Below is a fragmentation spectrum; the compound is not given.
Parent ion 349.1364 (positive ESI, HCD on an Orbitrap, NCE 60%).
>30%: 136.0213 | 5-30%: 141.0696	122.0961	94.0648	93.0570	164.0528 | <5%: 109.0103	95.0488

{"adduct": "[M+H]+", "formula": "C21H20N2OS", "groups": "amide, aniline nitrogen, benzene ring", "smiles": "c1(N(CC)C(=S)NC(=O)Cc2cccc3ccccc23)ccccc1"}
